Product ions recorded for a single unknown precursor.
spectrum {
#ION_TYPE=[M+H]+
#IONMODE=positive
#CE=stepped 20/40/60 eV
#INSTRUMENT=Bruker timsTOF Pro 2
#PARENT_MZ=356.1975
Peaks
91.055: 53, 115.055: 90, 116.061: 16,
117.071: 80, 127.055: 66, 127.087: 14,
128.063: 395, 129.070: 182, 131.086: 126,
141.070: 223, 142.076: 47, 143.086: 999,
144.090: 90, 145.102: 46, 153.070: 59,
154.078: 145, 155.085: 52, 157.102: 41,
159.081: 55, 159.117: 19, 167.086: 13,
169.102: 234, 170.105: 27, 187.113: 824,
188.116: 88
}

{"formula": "C20H25N3O3", "smiles": "CCc1onc(C)c1NC(=O)NC1c2ccccc2CC12CCOCC2"}
